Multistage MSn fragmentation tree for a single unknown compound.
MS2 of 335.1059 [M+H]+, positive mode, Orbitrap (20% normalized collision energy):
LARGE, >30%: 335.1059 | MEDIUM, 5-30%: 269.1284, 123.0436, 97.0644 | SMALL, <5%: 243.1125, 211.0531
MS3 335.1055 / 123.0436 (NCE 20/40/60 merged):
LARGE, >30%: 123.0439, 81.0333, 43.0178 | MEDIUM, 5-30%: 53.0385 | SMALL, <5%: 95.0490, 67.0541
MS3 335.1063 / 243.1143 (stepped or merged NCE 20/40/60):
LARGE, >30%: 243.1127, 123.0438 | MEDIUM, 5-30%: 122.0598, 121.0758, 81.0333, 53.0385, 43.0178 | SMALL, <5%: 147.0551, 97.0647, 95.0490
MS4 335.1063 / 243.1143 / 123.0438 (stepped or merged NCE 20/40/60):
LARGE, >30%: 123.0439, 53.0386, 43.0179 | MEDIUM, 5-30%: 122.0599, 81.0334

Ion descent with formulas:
C16H19N2O4S+, minus C9H12N2O2S gives C7H7O2+
C16H19N2O4S+, minus C2H4O2S gives C14H15N2O2+, minus C7H8N2 gives C7H7O2+
- Proposed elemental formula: C16H18N2O4S
- Putative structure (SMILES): Cc1cc(C(=O)Nc2ccc(N3CCCS3(=O)=O)cc2)c(C)o1
